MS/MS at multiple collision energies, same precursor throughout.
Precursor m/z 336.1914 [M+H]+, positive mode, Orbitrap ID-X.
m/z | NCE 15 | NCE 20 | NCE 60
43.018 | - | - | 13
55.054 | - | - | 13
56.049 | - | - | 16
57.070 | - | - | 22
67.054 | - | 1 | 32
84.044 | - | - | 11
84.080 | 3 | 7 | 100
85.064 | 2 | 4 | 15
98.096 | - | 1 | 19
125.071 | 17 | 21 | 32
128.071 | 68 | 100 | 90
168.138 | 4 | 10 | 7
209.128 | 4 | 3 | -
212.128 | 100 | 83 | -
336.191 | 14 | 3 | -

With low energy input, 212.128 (C11H18NO3+) is the prominent product ion; with high energy input, 84.080 (C5H10N+) is.
Fragments: 212.128 C11H18NO3+, 128.071 C6H10NO2+, 125.071 C6H9N2O+, 98.096 C6H12N+, 85.064 C5H9O+, 84.080 C5H10N+, 84.044 C4H6NO+, 67.054 C5H7+
Formula: C17H25N3O4
Smiles: Cc1cc(OC2CCCN(C(=O)OC3CCOCC3)C2)nc(C)n1
